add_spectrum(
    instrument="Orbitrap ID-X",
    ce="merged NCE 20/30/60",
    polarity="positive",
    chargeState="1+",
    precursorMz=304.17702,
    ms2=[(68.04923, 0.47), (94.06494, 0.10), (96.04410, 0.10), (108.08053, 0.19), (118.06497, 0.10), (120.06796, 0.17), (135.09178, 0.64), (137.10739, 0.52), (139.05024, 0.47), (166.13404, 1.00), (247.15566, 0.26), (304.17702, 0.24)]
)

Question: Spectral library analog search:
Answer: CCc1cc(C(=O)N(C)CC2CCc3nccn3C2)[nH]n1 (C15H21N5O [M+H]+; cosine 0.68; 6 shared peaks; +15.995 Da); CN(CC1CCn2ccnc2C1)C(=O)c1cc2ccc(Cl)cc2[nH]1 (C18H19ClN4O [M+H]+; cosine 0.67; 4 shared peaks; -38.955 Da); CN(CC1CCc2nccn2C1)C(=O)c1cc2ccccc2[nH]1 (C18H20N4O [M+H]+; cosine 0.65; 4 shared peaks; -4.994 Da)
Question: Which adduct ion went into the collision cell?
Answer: [M+H]+
Question: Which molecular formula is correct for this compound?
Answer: C15H21N5O2
Question: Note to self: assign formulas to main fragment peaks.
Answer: 166.13404 C9H16N3+, 139.05024 C6H7N2O2+, 137.10739 C8H13N2+, 135.09178 C8H11N2+, 68.04923 C4H6N+
Question: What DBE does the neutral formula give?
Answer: 8
Question: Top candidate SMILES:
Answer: Cc1nc(NC(=O)N(C)Cc2cnc(C(C)C)nc2)oc1C
Question: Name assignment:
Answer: 3-(4,5-dimethyl-1,3-oxazol-2-yl)-1-methyl-1-{[2-(propan-2-yl)pyrimidin-5-yl]methyl}urea
